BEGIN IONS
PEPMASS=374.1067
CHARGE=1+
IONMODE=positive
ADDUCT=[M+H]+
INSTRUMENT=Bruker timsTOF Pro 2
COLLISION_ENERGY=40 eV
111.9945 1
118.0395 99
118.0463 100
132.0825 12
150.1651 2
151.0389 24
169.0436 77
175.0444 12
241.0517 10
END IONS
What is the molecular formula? C19H19NO5S. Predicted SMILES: CS(=O)(=O)Cc1cccc(C(=O)N2Cc3ccccc3CC2C(=O)O)c1.
